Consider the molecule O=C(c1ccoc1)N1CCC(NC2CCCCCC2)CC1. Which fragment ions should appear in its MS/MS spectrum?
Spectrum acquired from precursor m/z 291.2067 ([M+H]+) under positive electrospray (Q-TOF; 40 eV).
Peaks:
178.087 21
124.040 7
110.061 2
97.101 3
95.013 100
